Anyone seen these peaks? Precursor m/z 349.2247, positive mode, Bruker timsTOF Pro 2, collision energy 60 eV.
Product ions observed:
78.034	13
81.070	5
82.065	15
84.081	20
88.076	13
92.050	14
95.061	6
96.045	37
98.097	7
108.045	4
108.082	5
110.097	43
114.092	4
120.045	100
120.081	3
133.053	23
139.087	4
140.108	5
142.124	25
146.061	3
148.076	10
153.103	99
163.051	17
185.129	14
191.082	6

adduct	[M+H]+
formula	C18H28N4O3
smiles	COCCN1CCC(NC(=O)N2CCC(Oc3cccnc3)C2)CC1
name	N-[1-(2-methoxyethyl)piperidin-4-yl]-3-(pyridin-3-yloxy)pyrrolidine-1-carboxamide
